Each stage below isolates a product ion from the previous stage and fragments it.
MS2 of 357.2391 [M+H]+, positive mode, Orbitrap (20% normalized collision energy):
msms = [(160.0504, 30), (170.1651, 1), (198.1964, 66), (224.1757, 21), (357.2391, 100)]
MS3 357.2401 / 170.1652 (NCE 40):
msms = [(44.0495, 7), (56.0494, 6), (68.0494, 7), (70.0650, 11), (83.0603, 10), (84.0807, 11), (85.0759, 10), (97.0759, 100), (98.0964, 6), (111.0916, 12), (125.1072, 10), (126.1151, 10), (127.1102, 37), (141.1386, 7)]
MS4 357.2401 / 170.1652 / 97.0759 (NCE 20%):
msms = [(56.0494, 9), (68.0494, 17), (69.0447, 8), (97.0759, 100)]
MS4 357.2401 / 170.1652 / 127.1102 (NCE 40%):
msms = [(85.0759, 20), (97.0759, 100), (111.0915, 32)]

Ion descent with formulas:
C19H29N6O+, minus C10H9N3O gives C9H20N3+, minus C4H11N gives C5H9N2+
C19H29N6O+, minus C10H9N3O gives C9H20N3+, minus C3H7 gives C6H13N3+
Q: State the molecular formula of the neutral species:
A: C19H28N6O
Q: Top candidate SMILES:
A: CC(C)N1CCN(C2CCN(C(=O)Nc3cnn4ccccc34)C2)CC1
